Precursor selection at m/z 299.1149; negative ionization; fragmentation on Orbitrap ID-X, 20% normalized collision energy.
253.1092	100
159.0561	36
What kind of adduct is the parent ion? [M+HCOO]-. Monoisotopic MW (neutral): 254.1168. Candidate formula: C14H14N4O. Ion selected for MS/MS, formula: C15H15N4O3-. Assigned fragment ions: 253.1092 C14H13N4O-, 159.0561 C9H7N2O-. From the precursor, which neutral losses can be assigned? CH2O2 (formic acid from the adduct) to 253.1092. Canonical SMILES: Cc1cc(CNC(=O)c2cc3ccccc3[nH]2)n[nH]1.
